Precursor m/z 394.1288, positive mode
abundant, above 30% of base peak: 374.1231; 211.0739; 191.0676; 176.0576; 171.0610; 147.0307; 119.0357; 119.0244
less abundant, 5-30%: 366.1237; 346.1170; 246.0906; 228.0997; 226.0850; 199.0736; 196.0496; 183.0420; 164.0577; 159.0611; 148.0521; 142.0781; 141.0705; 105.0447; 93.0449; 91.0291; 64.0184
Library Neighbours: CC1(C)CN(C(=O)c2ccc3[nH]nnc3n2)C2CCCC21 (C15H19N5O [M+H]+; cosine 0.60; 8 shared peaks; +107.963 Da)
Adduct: [M+H]+
Neutral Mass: 393.1213
Formula: C18H15F4N5O
Fragments: 374.1231 C18H15F3N5O+; 176.0576 C7H6N5O+; 119.0357 C5H3N4+
Smiles: O=C(c1ccc2[nH]nnc2n1)N1CCC(F)(c2ccccc2C(F)(F)F)CC1
Instrument: Bruker timsTOF Pro 2
Collision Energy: stepped 20/40/60 eV
Ccs: 185.7
